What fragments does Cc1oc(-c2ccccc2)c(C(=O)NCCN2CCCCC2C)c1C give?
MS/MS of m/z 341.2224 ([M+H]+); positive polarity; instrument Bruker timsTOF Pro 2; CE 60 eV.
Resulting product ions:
(105.0344; 100) <C7H5O+>, (199.0763; 91) <C13H11O2+>, (143.0866; 27) <C11H11+>, (77.0391; 24) <C6H5+>, (171.0809; 20) <C12H11O+>,
(198.0919; 18) <C13H12NO+>, (128.0629; 17) <C10H8+>, (129.0707; 13) <C10H9+>, (156.0814; 7) <C11H10N+>, (242.1180; 5) <C15H16NO2+>,
(127.0547; 5) <C10H7+>, (183.0688; 5) <C12H9NO+>
CCS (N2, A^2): 186.2
